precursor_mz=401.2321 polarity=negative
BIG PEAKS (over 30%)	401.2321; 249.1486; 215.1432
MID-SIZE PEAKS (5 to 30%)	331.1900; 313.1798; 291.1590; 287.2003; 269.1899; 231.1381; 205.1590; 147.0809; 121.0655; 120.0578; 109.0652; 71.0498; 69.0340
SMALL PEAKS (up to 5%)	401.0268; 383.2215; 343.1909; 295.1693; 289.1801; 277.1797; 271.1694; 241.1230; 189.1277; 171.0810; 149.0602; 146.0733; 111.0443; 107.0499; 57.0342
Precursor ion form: [M-H]-
Determine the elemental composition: C24H34O5
Into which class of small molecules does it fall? Steroids and steroid derivatives / Bile acids, alcohols and derivatives
Contained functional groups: carboxylic acid; ketone; steroid-type tetracycle
Please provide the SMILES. CC(CCC(=O)O)C1CCC2C3C(=O)CC4CC(=O)CCC4(C)C3CC(=O)C12C
What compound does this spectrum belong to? dehydrocholic acid
Instrument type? Orbitrap ID-X, MSn scans merged into one pseudo-MS2
Collision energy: NCE 20/40/45/60 merged
